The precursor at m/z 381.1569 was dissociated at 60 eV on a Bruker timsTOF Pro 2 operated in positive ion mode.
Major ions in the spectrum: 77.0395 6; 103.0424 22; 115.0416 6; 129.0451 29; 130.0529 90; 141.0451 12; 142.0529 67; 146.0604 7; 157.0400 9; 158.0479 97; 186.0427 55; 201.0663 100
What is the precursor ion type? [M+H]+. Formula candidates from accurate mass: C20H20N4O4 (+3.1 ppm), C13H17FN10O3 (+7.1 ppm), C13H25FN6O2S2 (+8.4 ppm); 106 CHNOPSFCl formulas within 10 ppm. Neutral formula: C20H20N4O4. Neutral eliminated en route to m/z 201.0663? C9H12N2O2. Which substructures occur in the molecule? amide; methoxy; carbamate; benzene ring; pyrazole. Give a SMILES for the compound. COC(=O)N(C)c1ccc(NC(=O)c2ccn(-c3cccc(OC)c3)n2)cc1.
